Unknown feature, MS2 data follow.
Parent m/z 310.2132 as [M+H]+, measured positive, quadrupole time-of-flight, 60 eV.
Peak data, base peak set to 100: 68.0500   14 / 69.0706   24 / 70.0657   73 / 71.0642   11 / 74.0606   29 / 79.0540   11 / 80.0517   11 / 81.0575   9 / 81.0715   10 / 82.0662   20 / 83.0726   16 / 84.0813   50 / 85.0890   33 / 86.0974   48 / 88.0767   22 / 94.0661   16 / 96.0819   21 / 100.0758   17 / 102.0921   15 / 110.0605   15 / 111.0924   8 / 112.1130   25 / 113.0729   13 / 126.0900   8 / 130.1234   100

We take [M+H]+, so the intact neutral weighs 310.2132 - 1.0073 = 309.2059 Da.
Candidates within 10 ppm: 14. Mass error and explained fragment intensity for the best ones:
C16H27N3O3 +2.2 ppm, 95%
C10H28N7O2P +5.5 ppm, 91%
C14H24FN7 -5.8 ppm, 91%
C9H24FN9O2 +7.2 ppm, 91%
C11H25F2N7O -9.5 ppm, 91%
A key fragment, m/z 88.0767, matches C4H10NO+ derived from C16H27N3O3 and has no counterpart in C14H24FN7.
On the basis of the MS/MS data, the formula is C16H27N3O3 (+2.2 ppm; 5 rings and double bonds).
Fragment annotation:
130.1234 C7H16NO+, loss of C9H12N2O2
86.0974 C5H12N+, loss of C11H16N2O3
85.0890 C5H11N+, loss of C11H17N2O3
84.0813 C5H10N+, loss of C11H18N2O3
70.0657 C4H8N+, loss of C12H20N2O3
Candidate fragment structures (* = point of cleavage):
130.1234 *N1CCOC(C)(CC)C1
Solution: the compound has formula C16H27N3O3 and SMILES CCC1(C)CN(C(=O)NCCCc2c(C)noc2C)CCO1.
